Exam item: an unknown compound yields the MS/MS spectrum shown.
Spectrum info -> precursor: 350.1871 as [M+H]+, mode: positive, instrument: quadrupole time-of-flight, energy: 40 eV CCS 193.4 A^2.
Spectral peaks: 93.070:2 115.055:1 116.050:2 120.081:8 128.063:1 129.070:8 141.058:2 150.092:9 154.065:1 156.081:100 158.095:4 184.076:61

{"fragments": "184.076 C12H10NO+; 158.095 C11H12N+; 156.081 C11H10N+; 150.092 C9H12NO+; 120.081 C8H10N+", "formula": "C21H23N3O2", "smiles": "COc1c(C)cnc(CNC(=O)c2cc3cc(C)ccc3nc2C)c1C", "name": "N-[(4-methoxy-3,5-dimethylpyridin-2-yl)methyl]-2,6-dimethylquinoline-3-carboxamide"}
